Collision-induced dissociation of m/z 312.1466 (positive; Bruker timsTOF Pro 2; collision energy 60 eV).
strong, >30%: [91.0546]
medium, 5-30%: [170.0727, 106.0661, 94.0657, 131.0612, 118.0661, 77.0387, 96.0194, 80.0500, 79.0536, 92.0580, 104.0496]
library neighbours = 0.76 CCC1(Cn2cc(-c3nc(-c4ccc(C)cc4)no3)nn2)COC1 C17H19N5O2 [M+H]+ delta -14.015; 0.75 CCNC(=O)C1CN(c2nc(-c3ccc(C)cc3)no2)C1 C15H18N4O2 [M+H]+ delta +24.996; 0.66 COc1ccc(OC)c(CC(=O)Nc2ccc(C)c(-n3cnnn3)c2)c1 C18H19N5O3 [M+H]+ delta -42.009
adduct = [M+H]+
candidate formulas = C10H23Cl2N7 (+0.4 ppm), C16H17N5O2 (+3.5 ppm), C11H23FN3O4P (-5.5 ppm); 28 CHNOPSFCl formulas within 10 ppm
formula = C16H17N5O2
rdbe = 11
smiles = Cc1ccc(-c2noc(-c3cn(CC4(C)COC4)nn3)n2)cc1
